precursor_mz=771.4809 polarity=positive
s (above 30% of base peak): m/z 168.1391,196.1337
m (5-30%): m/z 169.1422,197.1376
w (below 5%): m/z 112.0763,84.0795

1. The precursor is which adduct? [2M+H]+
2. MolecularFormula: C22H31N3O3
3. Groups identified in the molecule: amide; lactam; benzene ring
4. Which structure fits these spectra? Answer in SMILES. CC(C)CC(C(=O)Nc1cccc(CN2CCCC2=O)c1)N1CCCCC1=O
5. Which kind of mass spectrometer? Bruker timsTOF Pro 2
6. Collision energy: 60 eV
7. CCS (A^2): 262.4
